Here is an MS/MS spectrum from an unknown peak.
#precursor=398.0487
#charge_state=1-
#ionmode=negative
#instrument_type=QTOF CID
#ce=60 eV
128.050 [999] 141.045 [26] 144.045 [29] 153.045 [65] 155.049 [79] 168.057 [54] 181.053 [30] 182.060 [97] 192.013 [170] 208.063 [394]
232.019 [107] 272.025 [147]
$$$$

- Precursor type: [M-H]-
- Empirical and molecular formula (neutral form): C18H14ClN5O2S
- Detected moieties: aniline nitrogen, sulfonamide, benzene ring, pyridine, aryl chloride
- Which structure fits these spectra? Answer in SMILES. O=S(=O)(Nc1ncn(Cc2ccc(Cl)cc2)n1)c1cnc2ccccc2c1
- Identify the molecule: N-{1-[(4-chlorophenyl)methyl]-1H-1,2,4-triazol-3-yl}quinoline-3-sulfonamide
